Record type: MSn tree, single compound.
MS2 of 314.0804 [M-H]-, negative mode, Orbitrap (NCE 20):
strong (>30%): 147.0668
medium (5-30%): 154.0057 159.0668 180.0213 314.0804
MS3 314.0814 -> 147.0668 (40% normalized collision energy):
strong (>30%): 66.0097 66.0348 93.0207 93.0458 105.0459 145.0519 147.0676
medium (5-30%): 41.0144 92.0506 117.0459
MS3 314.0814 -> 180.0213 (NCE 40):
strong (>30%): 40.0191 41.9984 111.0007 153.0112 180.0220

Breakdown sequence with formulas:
C15H13ClN5O- -(C8H6ClNO)-> C7H7N4-
C15H13ClN5O- -(C6H6N4)-> C9H7ClNO-
Suggest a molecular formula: C15H14ClN5O. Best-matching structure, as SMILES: O=C(NCCCc1cnc2ncnn2c1)c1cccc(Cl)c1.
